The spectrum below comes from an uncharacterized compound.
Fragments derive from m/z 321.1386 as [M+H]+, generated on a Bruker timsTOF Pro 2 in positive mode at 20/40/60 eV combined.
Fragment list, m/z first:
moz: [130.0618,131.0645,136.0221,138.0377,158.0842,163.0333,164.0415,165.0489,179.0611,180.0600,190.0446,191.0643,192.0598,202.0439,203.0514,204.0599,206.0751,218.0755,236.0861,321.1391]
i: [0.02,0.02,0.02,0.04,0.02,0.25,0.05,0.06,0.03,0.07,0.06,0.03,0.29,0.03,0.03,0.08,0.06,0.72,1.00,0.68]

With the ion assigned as [M+H]+, the free molecule has mass 321.1386 - 1.0073 = 320.1313.
47 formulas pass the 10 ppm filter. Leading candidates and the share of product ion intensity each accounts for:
C9H19F3N4O5 +1.8 ppm, 88%
C15H20N4O2S +2.0 ppm, 99%
C14H22ClFN2O3 +3.2 ppm, 94%
C13H22FN2O4P +3.8 ppm, 92%
Best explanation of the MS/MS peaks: C15H20N4O2S (+2.0 ppm, RDBE 8).
Can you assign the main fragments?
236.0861 C11H14N3OS+, loss of C4H7NO
218.0755 C11H12N3S+, loss of C4H9NO2
206.0751 C10H12N3S+, loss of C5H9NO2
204.0599 C10H10N3S+, loss of C5H11NO2
192.0598 C9H10N3S+, loss of C6H11NO2
190.0446 C9H8N3S+, loss of C6H13NO2
180.0600 C8H10N3S+, loss of C7H11NO2
165.0489 C8H9N2S+, loss of C7H12N2O2
163.0333 C8H7N2S+, loss of C7H14N2O2
Fragment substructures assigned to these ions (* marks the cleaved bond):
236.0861 *OC1CN(c2ncnc3sc(C)c(C)c23)C1
218.0755 *C1CN(c2ncnc3sc(C)c(C)c23)C1
206.0751 *CN(C*)c1ncnc2sc(C)c(C)c12
180.0600 *N(*)c1ncnc2sc(C)c(C)c12
Candidate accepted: Cc1sc2ncnc(N3CC(OC(=O)NC(C)C)C3)c2c1C, C15H20N4O2S.
